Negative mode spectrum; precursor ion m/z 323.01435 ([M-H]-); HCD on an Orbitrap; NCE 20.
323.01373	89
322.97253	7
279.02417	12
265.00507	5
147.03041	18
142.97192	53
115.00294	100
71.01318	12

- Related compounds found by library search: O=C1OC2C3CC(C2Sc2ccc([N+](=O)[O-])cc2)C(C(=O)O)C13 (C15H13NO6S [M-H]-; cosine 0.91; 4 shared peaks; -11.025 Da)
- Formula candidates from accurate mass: C15H13ClO4S (-2.1 ppm), C7H12Cl2F2N4O4 (+3.9 ppm), C8H9F5N2O4S (+4.0 ppm); 54 CHNOPSFCl formulas within 5 ppm
- Write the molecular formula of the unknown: C15H13ClO4S
- Write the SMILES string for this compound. C12CC3C(OC(=O)C3C1C(=O)O)C2Sc1ccc(Cl)cc1
